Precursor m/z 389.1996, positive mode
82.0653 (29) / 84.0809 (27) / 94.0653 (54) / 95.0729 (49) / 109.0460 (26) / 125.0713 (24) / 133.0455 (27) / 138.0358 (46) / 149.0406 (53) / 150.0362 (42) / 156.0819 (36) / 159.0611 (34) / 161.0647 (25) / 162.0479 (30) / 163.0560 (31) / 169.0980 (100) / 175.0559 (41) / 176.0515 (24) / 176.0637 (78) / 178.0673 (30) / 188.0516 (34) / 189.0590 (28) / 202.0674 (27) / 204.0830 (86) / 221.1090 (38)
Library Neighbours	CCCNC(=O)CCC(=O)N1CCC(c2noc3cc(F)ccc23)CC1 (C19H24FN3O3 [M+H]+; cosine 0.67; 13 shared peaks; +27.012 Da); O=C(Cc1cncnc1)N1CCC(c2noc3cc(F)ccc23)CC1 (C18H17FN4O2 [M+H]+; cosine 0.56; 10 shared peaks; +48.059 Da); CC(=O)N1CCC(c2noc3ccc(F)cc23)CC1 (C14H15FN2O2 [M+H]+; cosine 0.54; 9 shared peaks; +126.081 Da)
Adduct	[M+H]+
Formula	C20H25FN4O3
Smiles	c1cc2c(C3CCN(C(=O)NCC4CCN(C)C(=O)C4)CC3)noc2cc1F
Instrument	Bruker timsTOF Pro 2
Collision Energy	60 eV
